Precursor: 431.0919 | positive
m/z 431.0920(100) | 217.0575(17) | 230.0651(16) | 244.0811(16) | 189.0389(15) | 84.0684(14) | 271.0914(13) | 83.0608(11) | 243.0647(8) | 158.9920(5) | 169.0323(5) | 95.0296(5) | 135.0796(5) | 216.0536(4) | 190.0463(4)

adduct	[M+H]+
neutral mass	430.0835
candidate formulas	C26H16F2O2S (+1.7 ppm), C16H14F4N6O2S (+2.6 ppm), C12H17F3N6O6S (-8.4 ppm), C18H15F5N4OS (-9.4 ppm); 319 CHNOPSFCl formulas within 10 ppm
formula	C16H14F4N6O2S
name	1-(3-fluorobenzenesulfonyl)-4-[3-(trifluoromethyl)-[1,2,4]triazolo[4,3-b]pyridazin-6-yl]piperazine
smiles	O=S(=O)(c1cccc(F)c1)N1CCN(c2ccc3nnc(C(F)(F)F)n3n2)CC1
instrument	Bruker timsTOF Pro 2
collision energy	40 eV
ccs	188.4
